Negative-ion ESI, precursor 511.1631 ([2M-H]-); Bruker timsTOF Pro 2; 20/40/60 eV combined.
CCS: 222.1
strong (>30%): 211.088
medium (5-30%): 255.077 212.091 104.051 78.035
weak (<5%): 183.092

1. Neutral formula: C14H12N2O3
2. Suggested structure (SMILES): O=C(NC(C(=O)O)c1ccccc1)c1ccncc1
